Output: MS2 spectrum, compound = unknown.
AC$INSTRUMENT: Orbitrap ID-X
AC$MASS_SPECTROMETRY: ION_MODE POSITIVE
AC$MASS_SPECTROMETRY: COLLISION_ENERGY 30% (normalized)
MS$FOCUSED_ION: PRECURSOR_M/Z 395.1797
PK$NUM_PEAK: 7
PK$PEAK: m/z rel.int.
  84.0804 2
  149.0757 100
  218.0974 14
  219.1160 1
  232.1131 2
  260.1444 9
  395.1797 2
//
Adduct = [M+H]+
Neutral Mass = 394.1726
Precursor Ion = C20H28FN2O3S+
Formula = C20H27FN2O3S
Rdbe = 8
Smiles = O=C(N1CCC(N2CCS(=O)(=O)CC2)CC1)C1(c2cccc(F)c2)CCC1
